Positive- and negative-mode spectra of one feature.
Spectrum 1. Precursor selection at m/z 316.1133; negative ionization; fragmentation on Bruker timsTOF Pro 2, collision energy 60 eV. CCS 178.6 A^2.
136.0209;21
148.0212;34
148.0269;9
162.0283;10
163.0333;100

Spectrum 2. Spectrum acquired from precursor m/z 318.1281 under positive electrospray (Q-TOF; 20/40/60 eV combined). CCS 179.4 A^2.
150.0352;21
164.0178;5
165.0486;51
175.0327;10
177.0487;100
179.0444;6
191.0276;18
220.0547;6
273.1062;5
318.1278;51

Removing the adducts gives 317.1206 from 316.1133 as [M-H]-, 317.1208 from 318.1281 as [M+H]+.
Question: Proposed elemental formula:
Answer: C16H19N3O2S
Question: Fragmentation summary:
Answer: from the [M+H]+ precursor, 220.0547 C10H10N3OS+, 191.0276 C9H7N2OS+, 177.0487 C9H9N2S+, 175.0327 C9H7N2S+, 165.0486 C8H9N2S+
Question: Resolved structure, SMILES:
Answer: Cc1ccc2nc(NC(=O)C3NCC34CCOCC4)sc2c1
